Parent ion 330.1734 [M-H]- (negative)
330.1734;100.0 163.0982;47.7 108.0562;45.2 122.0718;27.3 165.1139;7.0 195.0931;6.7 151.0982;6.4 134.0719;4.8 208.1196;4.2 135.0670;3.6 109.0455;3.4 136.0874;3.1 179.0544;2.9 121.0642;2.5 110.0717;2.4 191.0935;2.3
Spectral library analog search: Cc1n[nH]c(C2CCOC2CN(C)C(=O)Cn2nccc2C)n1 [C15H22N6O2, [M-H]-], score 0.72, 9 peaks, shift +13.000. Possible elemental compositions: C17H22FN5O (-0.5 ppm), C17H30FNS2 (+0.9 ppm), C9H24ClF2N9 (-1.4 ppm), C12H22F5N5 (+3.4 ppm), C14H23F2N5O2 (-3.9 ppm); 13 CHNOPSFCl formulas within 5 ppm. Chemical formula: C17H22FN5O. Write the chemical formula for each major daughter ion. 208.1196 C9H14N5O-; 165.1139 C8H13N4-; 163.0982 C8H11N4-; 151.0982 C7H11N4-; 135.0670 C6H7N4-; 134.0719 C7H8N3-; 122.0718 C6H8N3-; 108.0562 C5H6N3-. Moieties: amide, tertiary amine, benzene ring, pyrrolidine, aryl fluoride. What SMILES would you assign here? c1c(CNC(=O)CN2CCC(c3n[nH]c(C)n3)C2)ccc(C)c1F. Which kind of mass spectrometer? Orbitrap ID-X. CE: merged NCE 20/45/60.
